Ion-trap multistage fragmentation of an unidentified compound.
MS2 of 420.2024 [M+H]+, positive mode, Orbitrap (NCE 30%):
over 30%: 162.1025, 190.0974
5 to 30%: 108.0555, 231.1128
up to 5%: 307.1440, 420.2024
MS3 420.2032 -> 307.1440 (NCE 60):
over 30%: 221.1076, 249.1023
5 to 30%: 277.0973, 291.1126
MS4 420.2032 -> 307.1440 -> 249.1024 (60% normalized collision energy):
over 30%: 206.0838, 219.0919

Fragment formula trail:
C23H26N5O3+ -(C4H7N3O)-> C19H19N2O2+ -(C3H6O)-> C16H13N2O+
- Based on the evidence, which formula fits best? C23H25N5O3
- Structure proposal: COc1cc(OC)cc(-c2cccc(NC(=O)C3CCN(c4cnccn4)CC3)n2)c1
